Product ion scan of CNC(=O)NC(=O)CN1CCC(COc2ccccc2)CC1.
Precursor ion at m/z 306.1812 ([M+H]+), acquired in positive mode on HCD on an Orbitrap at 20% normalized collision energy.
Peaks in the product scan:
{"ions": [[181.097, 5, "C9H13N2O2+"], [204.138, 16, "C13H18NO+"], [249.160, 24, "C14H21N2O2+"], [275.139, 100, "C15H19N2O3+"], [306.181, 8, "C16H24N3O3+"]]}
